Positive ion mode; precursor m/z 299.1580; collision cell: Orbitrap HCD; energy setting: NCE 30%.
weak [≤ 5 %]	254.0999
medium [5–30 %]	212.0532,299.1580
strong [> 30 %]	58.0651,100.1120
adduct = [M+H]+
neutral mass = 298.1504
candidate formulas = C13H25F2O3P (-0.7 ppm), C18H22N2S (+1.2 ppm), C15H23FN2OS (-2.6 ppm); 14 CHNOPSFCl formulas within 5 ppm
formula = C18H22N2S
precursor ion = C18H23N2S+
fragments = 212.0532 C13H10NS+, 100.1120 C6H14N+, 58.0651 C3H8N+
class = Phenothiazines
smiles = CC(CN(C)C)CN1c2ccccc2Sc2ccccc21
name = trimeprazine
